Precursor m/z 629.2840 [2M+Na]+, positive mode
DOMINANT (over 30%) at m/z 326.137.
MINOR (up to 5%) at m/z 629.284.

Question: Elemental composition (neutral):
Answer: C17H21NO4
Question: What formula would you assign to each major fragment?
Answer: 326.137 C17H21NNaO4+
Question: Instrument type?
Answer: Bruker timsTOF Pro 2
Question: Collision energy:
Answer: 20 eV
Question: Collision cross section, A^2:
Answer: 235.5
